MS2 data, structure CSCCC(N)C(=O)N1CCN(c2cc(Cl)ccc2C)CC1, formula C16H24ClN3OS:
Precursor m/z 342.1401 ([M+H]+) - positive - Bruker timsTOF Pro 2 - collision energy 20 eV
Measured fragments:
104.053 985 C4H10NS+
211.100 999 C11H16ClN2+
263.095 29 C14H16ClN2O+
294.137 383 C15H21ClN3O+
325.114 39 C16H22ClN2OS+
342.141 481 C16H25ClN3OS+
